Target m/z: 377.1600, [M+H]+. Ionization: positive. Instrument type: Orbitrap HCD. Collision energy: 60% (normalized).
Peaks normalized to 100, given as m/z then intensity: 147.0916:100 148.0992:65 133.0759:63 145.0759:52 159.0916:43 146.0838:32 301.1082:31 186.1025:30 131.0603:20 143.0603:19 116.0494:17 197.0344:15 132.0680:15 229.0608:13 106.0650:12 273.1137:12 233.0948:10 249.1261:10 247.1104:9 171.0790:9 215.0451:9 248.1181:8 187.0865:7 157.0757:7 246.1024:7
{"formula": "C21H20N4O3", "smiles": "c1(C(=O)OC)cc(C(=O)N2CCN(C)c3ccccc32)n(-c2ccccc2)n1"}
